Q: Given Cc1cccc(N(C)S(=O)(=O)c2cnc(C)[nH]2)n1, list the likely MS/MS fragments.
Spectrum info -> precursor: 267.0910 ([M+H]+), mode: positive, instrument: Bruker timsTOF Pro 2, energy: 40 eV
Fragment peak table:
92.0501;9% <C6H6N+>
93.0578;100% <C6H7N+>
94.0656;71% <C6H8N+>
121.0768;55% <C7H9N2+>
122.0840;41% <C7H10N2+>
123.0918;18% <C7H11N2+>
147.0800;2%
Collision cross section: 153.8
